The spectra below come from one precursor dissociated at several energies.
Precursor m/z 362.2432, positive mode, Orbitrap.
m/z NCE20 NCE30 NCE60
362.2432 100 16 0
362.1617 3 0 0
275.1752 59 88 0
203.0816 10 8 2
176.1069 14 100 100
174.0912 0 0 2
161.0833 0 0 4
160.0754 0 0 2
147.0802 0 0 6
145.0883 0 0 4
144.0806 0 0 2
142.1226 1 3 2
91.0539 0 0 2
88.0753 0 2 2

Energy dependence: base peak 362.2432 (C20H32N3O3+) at low CE -> 176.1069 (C11H14NO+) at high CE.
Adduct: [M+H]+
Fragments: 275.1752 C16H23N2O2+; 176.1069 C11H14NO+
Formula: C20H31N3O3
Smiles: COc1cccc2c1CCN(CC(=O)NCC(C)(C)N1CCOCC1)C2
